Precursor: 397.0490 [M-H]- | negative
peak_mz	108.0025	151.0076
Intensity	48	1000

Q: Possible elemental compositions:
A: C11H17F2N6O2PS2 (+0.7 ppm), C14H14F4N2O5S (+0.8 ppm), C11H18N4O8S2 (-0.8 ppm), C12H19N2O9PS (+3.5 ppm), C15H10N8O4S (+4.3 ppm); 248 CHNOPSFCl formulas within 10 ppm
Q: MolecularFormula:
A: C14H14F4N2O5S
Q: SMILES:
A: CC1CN(S(=O)(=O)c2cc3oc(=O)[nH]c3cc2F)CC(CC(F)(F)F)O1
Q: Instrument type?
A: Bruker timsTOF Pro 2
Q: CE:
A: 60 eV
Q: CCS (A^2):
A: 183.5
